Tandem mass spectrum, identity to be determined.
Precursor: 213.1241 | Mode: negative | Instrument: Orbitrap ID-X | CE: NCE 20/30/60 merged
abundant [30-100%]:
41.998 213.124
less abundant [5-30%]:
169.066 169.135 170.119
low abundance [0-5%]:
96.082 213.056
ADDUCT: [M-H]-
FORMULA: C10H18N2O3
GROUPS: carboxylic acid, urea
SMILES: CC1NC(=O)NC1CCCCCC(=O)O
NAME: d-Desthiobiotin
MAIN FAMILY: Enterobacteriaceae
